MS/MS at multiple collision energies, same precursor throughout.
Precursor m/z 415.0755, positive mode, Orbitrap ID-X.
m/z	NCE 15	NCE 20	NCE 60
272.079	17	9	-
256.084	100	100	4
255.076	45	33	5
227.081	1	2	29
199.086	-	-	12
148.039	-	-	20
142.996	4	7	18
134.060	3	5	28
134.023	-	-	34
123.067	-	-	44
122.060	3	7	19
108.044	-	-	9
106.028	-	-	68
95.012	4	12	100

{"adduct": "[M+H]+", "formula": "C20H15FN2O5S", "smiles": "COc1ccc(Nc2oc(-c3ccco3)nc2S(=O)(=O)c2ccc(F)cc2)cc1"}
